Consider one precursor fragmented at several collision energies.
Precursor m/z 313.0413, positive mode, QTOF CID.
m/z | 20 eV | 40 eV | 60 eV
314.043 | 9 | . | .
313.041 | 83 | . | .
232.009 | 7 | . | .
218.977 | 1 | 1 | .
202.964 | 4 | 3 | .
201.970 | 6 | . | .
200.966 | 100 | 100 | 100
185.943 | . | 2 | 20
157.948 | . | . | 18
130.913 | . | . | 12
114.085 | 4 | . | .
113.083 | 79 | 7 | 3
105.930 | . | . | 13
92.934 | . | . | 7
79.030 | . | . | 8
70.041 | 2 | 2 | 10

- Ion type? [M+H]+
- Which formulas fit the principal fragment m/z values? 200.966 C6H6BrN2O+; 157.948 C4H3BrN2+; 113.083 C4H9N4+
- Which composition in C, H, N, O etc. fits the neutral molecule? C10H13BrN6O
- What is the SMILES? CCc1n[nH]c(C(=O)N(C)Cc2nnc[nH]2)c1Br
